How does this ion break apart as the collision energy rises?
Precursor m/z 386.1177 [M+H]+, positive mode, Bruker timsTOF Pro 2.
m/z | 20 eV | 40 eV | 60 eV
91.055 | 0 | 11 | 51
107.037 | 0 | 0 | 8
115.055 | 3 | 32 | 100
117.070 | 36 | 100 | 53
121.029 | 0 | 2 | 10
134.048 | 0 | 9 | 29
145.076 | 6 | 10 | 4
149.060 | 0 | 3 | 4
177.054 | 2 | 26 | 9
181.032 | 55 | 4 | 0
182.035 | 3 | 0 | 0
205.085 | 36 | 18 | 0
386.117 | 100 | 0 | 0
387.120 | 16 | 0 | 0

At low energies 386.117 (C19H20N3O4S+) dominates the spectrum; 115.055 (C9H7+) does so at high energies.
Fragments: 181.032 C9H9O2S+, 145.076 C9H9N2+, 134.048 C7H6N2O+, 117.070 C9H9+, 115.055 C9H7+, 91.055 C7H7+
Formula: C19H19N3O4S
Smiles: CCOc1ccc(-c2nnc(NS(=O)(=O)c3ccc4c(c3)CCC4)o2)cc1
